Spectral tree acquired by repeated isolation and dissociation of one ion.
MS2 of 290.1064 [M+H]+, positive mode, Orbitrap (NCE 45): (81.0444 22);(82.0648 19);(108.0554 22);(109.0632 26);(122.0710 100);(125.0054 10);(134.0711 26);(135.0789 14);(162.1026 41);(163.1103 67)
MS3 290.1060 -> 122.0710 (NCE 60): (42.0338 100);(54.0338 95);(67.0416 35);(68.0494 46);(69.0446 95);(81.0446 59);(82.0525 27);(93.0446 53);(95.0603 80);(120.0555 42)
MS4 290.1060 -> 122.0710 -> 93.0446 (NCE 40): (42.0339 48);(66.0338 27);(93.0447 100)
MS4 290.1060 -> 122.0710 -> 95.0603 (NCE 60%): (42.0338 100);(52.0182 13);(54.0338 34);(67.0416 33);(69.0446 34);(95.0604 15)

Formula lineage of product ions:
C15H17ClN3O+ -(C9H9ClO)-> C6H8N3+ -(CH3N)-> C5H5N2+
C15H17ClN3O+ -(C9H9ClO)-> C6H8N3+ -(CHN)-> C5H7N2+
Formula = C15H16ClN3O
Smiles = Clc1ccccc1OC1CCN(c2cnccn2)CC1
